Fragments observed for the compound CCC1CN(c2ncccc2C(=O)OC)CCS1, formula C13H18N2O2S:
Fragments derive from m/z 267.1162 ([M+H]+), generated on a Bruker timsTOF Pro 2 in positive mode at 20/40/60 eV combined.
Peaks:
major, over 30%: [267.1166 [C13H19N2O2S+], 133.0401 [C7H5N2O+], 211.0542 [C9H11N2O2S+], 147.0558 [C8H7N2O+], 106.0289 [C6H4NO+], 235.0906 [C12H15N2OS+], 78.0338 [C5H4N+], 165.0664 [C8H9N2O2+]]
moderate, 5 to 30%: [119.0605 [C7H7N2+], 92.0495 [C6H6N+], 175.0872 [C10H11N2O+], 179.0276 [C8H7N2OS+], 239.0849 [C11H15N2O2S+], 179.0819 [C9H11N2O2+], 207.1135 [C11H15N2O2+], 121.0399 [C6H5N2O+]]
Ion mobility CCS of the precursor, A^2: 155.7
